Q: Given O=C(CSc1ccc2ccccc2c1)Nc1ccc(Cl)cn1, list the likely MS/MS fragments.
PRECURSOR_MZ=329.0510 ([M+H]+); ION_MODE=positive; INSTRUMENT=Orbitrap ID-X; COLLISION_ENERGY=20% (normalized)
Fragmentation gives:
**Dominant** 129.0212 [C5H6ClN2+],329.0508 [C17H14ClN2OS+]
**Intermediate** 169.0163 [C7H6ClN2O+],173.0420 [C11H9S+],200.9883 [C7H6ClN2OS+],311.0406 [C17H12ClN2S+]
**Minor** 110.9896
